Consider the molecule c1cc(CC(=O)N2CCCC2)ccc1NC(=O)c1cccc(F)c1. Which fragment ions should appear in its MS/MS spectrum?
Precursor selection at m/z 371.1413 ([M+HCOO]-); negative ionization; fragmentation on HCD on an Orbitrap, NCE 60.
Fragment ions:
41.9980 (12, CNO-), 44.9977 (15), 75.0234 (14, C6H3-), 95.0297 (100, C6H4F-), 158.0239 (7), 201.0659 (8), 227.0747 (31, C14H10FNO-), 229.0974 (32, C13H13N2O2-), 325.1351 (25, C19H18FN2O2-)
